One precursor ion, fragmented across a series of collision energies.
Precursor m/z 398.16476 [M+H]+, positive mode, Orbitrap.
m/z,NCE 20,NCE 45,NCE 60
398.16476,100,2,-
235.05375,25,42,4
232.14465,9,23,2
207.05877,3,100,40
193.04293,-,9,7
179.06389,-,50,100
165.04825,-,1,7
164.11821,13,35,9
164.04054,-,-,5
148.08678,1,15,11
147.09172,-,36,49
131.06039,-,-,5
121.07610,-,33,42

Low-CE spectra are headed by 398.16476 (C20H24N5O2S+); high-CE spectra are headed by 179.06389 (C9H11N2S+).
- Fragment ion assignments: 235.05375 C11H11N2O2S+; 232.14465 C13H18N3O+; 207.05877 C10H11N2OS+; 179.06389 C9H11N2S+; 164.11821 C9H14N3+; 148.08678 C8H10N3+; 147.09172 C9H11N2+; 121.07610 C7H9N2+
- Formula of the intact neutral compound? C20H23N5O2S
- Library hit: 1-{4-OXO-4-[4-(PYRIDIN-2-YL)PIPERAZIN-1-YL]BUTYL}-1H,2H,3H-PYRIDO[2,3-B][1,4]THIAZIN-2-ONE
- Top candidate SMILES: O=C(CCCN1C(=O)CSc2ncccc21)N1CCN(c2ccccn2)CC1
